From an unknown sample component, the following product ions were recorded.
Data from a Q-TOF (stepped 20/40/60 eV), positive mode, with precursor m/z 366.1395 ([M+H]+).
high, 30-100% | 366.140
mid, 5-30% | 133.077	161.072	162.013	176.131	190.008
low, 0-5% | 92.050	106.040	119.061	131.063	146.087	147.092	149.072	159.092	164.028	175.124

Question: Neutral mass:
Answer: 365.1310
Question: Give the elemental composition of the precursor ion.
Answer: C19H20N5OS+
Question: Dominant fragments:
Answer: 190.008 C8H4N3OS+, 162.013 C7H4N3S+, 133.077 C8H9N2+
Question: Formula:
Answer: C19H19N5OS
Question: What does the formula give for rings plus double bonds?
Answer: 13
Question: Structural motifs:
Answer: amide, aniline nitrogen, benzene ring, thiazole, pyrimidine
Question: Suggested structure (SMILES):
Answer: CC1CN(C)c2ccccc2N(C(=O)c2cnc(-c3ncccn3)s2)C1
